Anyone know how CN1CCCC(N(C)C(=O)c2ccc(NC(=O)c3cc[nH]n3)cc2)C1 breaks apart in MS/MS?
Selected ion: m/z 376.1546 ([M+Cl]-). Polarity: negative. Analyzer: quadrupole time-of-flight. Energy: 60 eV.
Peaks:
115.043 0.08
120.045 0.10
148.061 0.06
148.066 0.08
246.161 1.00
270.161 0.69
